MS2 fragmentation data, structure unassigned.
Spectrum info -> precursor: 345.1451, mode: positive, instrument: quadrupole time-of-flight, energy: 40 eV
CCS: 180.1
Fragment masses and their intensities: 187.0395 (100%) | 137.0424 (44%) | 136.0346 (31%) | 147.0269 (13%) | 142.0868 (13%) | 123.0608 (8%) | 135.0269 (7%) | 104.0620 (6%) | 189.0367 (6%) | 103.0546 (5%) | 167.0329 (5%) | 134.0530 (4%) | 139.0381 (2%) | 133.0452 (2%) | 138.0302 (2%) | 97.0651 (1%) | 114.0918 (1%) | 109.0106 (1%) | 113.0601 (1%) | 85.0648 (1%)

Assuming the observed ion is [M+H]+, M is 345.1451 - 1.0073 = 344.1378 Da.
Accurate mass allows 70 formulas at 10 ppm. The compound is C16H22F2N2O2S (+2.4 ppm, 6 rings plus double bonds).
Key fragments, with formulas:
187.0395 C9H9F2S+, loss of C7H14N2O2
167.0329 C9H8FS+, loss of C7H15FN2O2
142.0868 C7H12NO2+, loss of C9H11F2NS
137.0424 C8H9S+, loss of C8H14F2N2O2
136.0346 C8H8S+, loss of C8H15F2N2O2
135.0269 C8H7S+, loss of C8H16F2N2O2
104.0620 C8H8+, loss of C8H15F2N2O2S
103.0546 C8H7+, loss of C8H16F2N2O2S
Give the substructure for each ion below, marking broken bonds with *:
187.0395 *C(C)c1ccc(SC(F)F)cc1
142.0868 *CC1(C(N)=O)CCOCC1
137.0424 *Sc1ccc(C(*)C)cc1
136.0346 *Sc1ccc(C(*)C)cc1
Final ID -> C(NC(C)c1ccc(SC(F)F)cc1)C1(C(N)=O)CCOCC1 | C16H22F2N2O2S
